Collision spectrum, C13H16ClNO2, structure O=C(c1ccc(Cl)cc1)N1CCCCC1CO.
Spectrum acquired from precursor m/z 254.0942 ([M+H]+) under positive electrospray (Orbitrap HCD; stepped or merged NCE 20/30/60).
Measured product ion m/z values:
44.0493  8 (C2H6N+)
55.0540  2 (C4H7+)
81.0694  2 (C6H9+)
93.0331  3 (C6H5O+)
98.0960  79 (C6H12N+)
110.9993  4 (C6H4Cl+)
111.0436  2 (C6H7O2+)
129.0097  31
138.9941  100 (C7H4ClO+)
139.0054  35
236.0836  3 (C13H15ClNO+)
254.0943  36 (C13H17ClNO2+)
